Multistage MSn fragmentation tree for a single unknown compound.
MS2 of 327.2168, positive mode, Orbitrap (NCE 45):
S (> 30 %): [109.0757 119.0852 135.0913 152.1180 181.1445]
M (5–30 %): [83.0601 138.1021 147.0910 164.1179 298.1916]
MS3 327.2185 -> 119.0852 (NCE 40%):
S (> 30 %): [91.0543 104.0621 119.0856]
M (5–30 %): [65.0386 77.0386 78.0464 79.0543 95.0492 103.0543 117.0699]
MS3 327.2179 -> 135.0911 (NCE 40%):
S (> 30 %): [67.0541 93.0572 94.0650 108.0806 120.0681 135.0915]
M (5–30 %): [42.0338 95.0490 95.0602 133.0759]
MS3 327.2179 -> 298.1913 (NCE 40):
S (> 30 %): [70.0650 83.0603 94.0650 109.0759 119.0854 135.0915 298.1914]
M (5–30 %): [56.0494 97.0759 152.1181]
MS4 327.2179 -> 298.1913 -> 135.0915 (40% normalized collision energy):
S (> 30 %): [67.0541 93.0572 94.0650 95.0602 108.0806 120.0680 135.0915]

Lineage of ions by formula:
C19H27N4O+ -(C10H16N4O)-> C9H11+
C19H27N4O+ -(C11H16N2O)-> C8H11N2+
C19H27N4O+ -(CH3N)-> C18H24N3O+ -(C10H13NO)-> C8H11N2+
The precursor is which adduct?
[M+H]+
Predicted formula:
C19H26N4O
Give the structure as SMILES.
CCc1cccc(CC(=O)NCC2CNCC2c2cncn2C)c1
